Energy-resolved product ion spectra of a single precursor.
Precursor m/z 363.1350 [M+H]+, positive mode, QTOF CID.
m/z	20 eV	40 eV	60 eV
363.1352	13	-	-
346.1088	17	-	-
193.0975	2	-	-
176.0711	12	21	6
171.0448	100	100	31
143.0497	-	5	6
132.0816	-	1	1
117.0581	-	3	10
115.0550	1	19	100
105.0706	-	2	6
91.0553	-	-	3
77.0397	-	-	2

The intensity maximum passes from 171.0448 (C11H7O2+) at low energy to 115.0550 (C9H7+) at high energy.
Elemental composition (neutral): C21H18N2O4
Assigned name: 3-hydroxy-N-{[3-(2-oxo-1,3-oxazolidin-3-yl)phenyl]methyl}naphthalene-2-carboxamide
Write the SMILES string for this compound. O=C(NCc1cccc(N2CCOC2=O)c1)c1cc2ccccc2cc1O
